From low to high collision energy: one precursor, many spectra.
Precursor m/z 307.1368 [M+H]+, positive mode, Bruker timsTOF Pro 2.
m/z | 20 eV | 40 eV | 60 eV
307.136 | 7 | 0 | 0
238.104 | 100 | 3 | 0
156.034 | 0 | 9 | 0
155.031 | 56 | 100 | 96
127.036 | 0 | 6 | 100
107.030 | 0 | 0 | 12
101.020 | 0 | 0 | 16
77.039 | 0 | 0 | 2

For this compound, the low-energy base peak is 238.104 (C13H14F2NO+) and the high-energy base peak is 127.036 (C7H5F2+).
formula	C15H16F2N4O
smiles	c1(F)cc(F)c(C(=O)N2CCCC(n3ccnn3)C2)cc1C
